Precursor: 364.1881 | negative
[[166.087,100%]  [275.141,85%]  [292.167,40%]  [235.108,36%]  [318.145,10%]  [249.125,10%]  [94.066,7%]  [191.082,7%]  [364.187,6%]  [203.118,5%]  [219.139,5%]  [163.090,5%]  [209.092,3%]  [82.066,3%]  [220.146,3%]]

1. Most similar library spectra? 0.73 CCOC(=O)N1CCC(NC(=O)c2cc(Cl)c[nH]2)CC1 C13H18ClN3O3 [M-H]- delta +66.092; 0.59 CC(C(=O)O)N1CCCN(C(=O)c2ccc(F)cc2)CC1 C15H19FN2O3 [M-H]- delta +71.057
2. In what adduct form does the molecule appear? [M-H]-
3. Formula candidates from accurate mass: C14H23F4N7 (+0.7 ppm), C18H27N3O5 (+0.8 ppm), C13H28ClN7O3 (+3.2 ppm); 44 CHNOPSFCl formulas within 10 ppm
4. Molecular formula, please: C18H27N3O5
5. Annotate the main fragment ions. 292.167 C15H22N3O3-, 275.141 C15H19N2O3-, 166.087 C9H12NO2-
6. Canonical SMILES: CCOC(=O)c1c(C)[nH]c(C(=O)N2CCCN(C(=O)OCC)CC2)c1C
7. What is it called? ethyl 4-[4-(ethoxycarbonyl)-3,5-dimethyl-1H-pyrrole-2-carbonyl]-1,4-diazepane-1-carboxylate
8. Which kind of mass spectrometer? Bruker timsTOF Pro 2
9. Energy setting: 40 eV
10. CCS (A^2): 194.3
